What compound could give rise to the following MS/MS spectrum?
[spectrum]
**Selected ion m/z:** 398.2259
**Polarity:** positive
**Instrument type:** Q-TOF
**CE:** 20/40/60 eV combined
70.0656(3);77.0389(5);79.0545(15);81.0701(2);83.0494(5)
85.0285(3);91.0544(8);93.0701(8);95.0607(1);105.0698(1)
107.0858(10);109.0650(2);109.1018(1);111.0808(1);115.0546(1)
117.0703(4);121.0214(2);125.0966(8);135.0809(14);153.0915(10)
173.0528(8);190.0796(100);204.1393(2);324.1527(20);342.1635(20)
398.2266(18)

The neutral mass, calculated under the [M+H]+ assumption, is 398.2259 - 1.0073 = 397.2186 Da.
Elemental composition C20H29F2N3O3 (+2.3 ppm, RDBE 7), picked from 55 formulas within 10 ppm.
Main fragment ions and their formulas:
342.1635 C16H22F2N3O3+, loss of butene (C4H8)
324.1527 C16H20F2N3O2+, loss of C4H10O
190.0796 C7H10F2N3O+, loss of C13H20O2
153.0915 C9H13O2+, loss of C11H17F2N3O
135.0809 C9H11O+, loss of C11H19F2N3O2
125.0966 C8H13O+, loss of C12H17F2N3O2
107.0858 C8H11+, loss of C12H19F2N3O3
93.0701 C7H9+, loss of C13H21F2N3O3
79.0545 C6H7+, loss of C14H23F2N3O3
For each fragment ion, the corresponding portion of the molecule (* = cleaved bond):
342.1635 *OC1CC(CC(=O)NC2(c3noc(C(F)F)n3)CCC2)C12CCC2
324.1527 *C1CC(CC(=O)NC2(c3noc(C(F)F)n3)CCC2)C12CCC2
190.0796 *NC1(c2noc(C(F)F)n2)CCC1
153.0915 *OC1CC(CC(*)=O)C12CCC2
Record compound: 2-[3-(tert-butoxy)spiro[3.3]heptan-1-yl]-N-{1-[5-(difluoromethyl)-1,2,4-oxadiazol-3-yl]cyclobutyl}acetamide [C20H29F2N3O3] CC(C)(C)OC1CC(CC(=O)NC2(c3noc(C(F)F)n3)CCC2)C12CCC2
